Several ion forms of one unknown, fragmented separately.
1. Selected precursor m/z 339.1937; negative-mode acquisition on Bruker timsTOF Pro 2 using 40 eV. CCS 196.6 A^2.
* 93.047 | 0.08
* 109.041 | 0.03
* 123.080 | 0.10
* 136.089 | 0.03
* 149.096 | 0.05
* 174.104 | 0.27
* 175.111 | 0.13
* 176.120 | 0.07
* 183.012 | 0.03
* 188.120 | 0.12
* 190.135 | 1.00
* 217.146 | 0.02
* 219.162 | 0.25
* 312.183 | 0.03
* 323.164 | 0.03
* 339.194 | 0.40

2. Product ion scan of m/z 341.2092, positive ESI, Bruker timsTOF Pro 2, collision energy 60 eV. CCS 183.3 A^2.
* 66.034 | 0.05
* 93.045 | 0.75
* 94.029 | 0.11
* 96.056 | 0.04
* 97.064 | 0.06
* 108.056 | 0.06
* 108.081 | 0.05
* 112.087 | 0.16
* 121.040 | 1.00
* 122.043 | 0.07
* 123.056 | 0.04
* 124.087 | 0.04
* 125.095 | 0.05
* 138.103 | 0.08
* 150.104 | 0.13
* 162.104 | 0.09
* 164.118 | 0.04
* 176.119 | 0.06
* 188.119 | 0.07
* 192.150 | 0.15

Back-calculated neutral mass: 340.2010 from 339.1937 as [M-H]-, 340.2019 from 341.2092 as [M+H]+.
FORMULA	C18H24N6O
FRAGMENTS	from the [M-H]- precursor, 219.162 C12H19N4-, 190.135 C11H16N3-, 188.120 C11H14N3-, 174.104 C10H12N3-, 123.080 C8H11O-
SMILES	Cc1ncncc1C(=O)N1CC(c2nc(C(C)C)n[nH]2)C(C2CC2)C1
